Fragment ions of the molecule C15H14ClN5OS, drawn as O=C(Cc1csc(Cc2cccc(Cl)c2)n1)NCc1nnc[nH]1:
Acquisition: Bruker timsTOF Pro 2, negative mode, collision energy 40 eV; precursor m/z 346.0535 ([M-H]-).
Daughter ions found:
dominant (above 30% of base peak):
97.052 150.012 222.015
intermediate (5-30%):
180.976 81.034 68.026
minor (below 5%):
123.031 247.994
Collision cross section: 180.3
